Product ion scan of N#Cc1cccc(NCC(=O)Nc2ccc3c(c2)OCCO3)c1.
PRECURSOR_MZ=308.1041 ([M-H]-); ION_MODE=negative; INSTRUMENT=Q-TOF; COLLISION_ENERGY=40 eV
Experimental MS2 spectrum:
# > 30 %
122.0246 [C6H4NO2-]	149.0117 [C7H3NO3-]
# 5–30 %
94.0302 [C5H4NO-]	102.0352 [C7H4N-]	117.0462 [C7H5N2-]	120.0451 [C7H6NO-]	121.0170 [C6H3NO2-]	150.0200 [C7H4NO3-]
# ≤ 5 %
95.0137	131.0623 [C8H7N2-]	136.0398 [C7H6NO2-]	150.0558 [C8H8NO2-]	209.0722 [C13H9N2O-]	237.0667 [C14H9N2O2-]	280.0732 [C15H10N3O3-]
CCS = 180.2
